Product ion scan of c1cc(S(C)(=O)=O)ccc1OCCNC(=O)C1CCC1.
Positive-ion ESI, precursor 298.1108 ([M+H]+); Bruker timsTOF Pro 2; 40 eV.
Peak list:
173.028 107 C7H9O3S+
126.092 465 C7H12NO+
98.060 999 C5H8NO+
94.042 114 C6H6O+
83.049 30 C5H7O+
Collision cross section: 169.2
